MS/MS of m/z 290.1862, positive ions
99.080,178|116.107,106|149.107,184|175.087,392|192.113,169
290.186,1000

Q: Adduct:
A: [M+H]+
Q: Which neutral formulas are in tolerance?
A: C16H23N3O2 (-0.4 ppm), C11H24ClN7 (+2.6 ppm), C9H23N9S (-2.7 ppm), C13H24FN3O3 (-4.3 ppm), C9H20FN9O (+5.0 ppm); 6 CHNOPSFCl formulas within 5 ppm
Q: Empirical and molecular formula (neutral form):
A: C16H23N3O2
Q: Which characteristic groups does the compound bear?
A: urea; pyridine
Q: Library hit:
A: 1-(5-cyclobutylpyridin-2-yl)-3-(2,3-dimethyloxolan-3-yl)urea
Q: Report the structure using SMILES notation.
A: O=C(Nc1ccc(C2CCC2)cn1)NC1(C)CCOC1C
Q: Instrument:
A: Orbitrap ID-X
Q: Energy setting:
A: NCE 20
